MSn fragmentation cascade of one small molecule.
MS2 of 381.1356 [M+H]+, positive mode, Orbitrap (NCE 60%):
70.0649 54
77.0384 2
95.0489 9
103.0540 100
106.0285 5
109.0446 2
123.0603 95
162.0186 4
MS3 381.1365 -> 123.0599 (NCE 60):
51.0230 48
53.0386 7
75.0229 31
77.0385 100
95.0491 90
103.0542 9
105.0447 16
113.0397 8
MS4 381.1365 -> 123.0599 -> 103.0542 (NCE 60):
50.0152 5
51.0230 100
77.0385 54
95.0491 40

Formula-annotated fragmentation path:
C20H18FN4O3+ -(C12H10N4O3)-> C8H8F+ -(FH)-> C8H7+
Formula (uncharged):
C20H17FN4O3
Structure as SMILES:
O=C1c2cc3nnn(CCc4cccc(F)c4)c(=O)c3cc2OCN1C1CC1
What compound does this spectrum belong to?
Tulrampator
